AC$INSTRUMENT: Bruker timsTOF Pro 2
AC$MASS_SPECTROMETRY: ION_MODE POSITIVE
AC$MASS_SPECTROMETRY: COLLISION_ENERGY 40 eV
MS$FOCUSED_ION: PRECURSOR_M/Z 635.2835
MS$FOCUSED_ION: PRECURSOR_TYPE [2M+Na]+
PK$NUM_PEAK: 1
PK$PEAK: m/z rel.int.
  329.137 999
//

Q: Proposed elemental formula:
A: C18H18N4O
